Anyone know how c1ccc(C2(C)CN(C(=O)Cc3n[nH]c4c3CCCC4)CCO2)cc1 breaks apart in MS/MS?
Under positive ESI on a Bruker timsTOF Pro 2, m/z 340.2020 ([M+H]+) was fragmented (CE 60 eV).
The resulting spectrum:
[163.089, 51] = C9H11N2O+
[135.092, 999] = C8H11N2+
[134.095, 28]
[133.089, 48] = C9H11N+
[132.082, 47] = C9H10N+
[128.063, 37] = C10H8+
[117.071, 81] = C9H9+
[115.055, 94] = C9H7+
[108.082, 47]
[107.061, 246] = C6H7N2+
[91.055, 95] = C7H7+
[81.071, 29]
